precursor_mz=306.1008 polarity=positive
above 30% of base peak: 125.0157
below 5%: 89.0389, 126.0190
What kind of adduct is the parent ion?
[M+H]+
Deduce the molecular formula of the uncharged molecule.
C15H16ClN3O2
Annotated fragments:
125.0157 C7H6Cl+, 89.0389 C7H5+
What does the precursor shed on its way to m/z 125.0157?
C8H11N3O2
Characteristic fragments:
125.0157 = chlorobenzyl
Output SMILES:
CCN(Cc1ccccc1Cl)C(=O)c1ccc(=O)n(C)n1
MS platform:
Bruker timsTOF Pro 2
CE:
40 eV
Collision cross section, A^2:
167.2
